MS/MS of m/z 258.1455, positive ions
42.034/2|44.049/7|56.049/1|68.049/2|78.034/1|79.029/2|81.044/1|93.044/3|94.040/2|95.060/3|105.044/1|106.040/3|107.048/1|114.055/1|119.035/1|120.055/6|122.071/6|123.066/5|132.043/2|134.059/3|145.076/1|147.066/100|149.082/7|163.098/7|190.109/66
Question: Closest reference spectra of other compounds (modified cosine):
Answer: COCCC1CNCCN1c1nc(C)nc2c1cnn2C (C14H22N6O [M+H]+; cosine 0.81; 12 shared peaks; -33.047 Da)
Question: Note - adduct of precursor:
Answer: [M+H]+
Question: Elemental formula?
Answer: C12H15N7
Question: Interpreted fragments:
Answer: 190.109 C9H12N5+; 149.082 C7H9N4+; 147.066 C7H7N4+; 95.060 C5H7N2+; 93.044 C5H5N2+; 44.049 C2H6N+
Question: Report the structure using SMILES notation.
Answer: Cc1nc(NCCn2cccn2)c2cnn(C)c2n1
Question: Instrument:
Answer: Orbitrap ID-X
Question: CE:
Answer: NCE 60
